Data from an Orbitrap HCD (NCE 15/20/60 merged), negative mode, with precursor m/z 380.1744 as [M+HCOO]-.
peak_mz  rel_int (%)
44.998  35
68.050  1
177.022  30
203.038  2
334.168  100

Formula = C18H26ClN3O
Name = Hydroxychloroquine
Smiles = CCN(CCO)CCCC(C)Nc1ccnc2cc(Cl)ccc12
